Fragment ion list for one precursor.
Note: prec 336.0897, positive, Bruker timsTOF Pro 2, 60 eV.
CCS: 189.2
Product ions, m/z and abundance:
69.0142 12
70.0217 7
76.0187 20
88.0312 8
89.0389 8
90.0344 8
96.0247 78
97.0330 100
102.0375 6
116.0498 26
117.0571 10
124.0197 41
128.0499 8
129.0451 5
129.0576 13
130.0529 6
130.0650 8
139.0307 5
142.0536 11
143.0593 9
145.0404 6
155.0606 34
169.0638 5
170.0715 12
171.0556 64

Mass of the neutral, [M+H]+ basis: 336.0897 - 1.0073 = 335.0824 Da
Taking C17H10FN5O2 from the 80 candidates at 10 ppm (+1.7 ppm error, RDBE 15).
Identify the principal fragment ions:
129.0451 C8H5N2+, loss of C9H6FN3O2
97.0330 C5H4FN+, loss of C12H7N4O2
96.0247 C5H3FN+, loss of C12H8N4O2
76.0187 C5H2N+, loss of C12H9FN4O2
Candidate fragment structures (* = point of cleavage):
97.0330 *c1ccncc1F
96.0247 *c1ccncc1F
76.0187 *c1ccncc1*
It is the C17H10FN5O2 compound drawn as c1cncc(F)c1-c1nc(-c2ccc(Oc3ncccn3)cc2)no1.
